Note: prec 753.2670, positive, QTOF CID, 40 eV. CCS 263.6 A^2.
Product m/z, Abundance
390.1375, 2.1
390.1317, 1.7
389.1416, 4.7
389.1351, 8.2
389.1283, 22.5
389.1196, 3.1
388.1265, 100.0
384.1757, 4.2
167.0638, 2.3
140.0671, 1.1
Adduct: [2M+Na]+
Formula: C20H19N3O4
Fragments: 388.1265 C20H19N3NaO4+
Smiles: CC(C(=O)Nc1ccc2ccccc2n1)N1C(=O)C2C3CCC(O3)C2C1=O
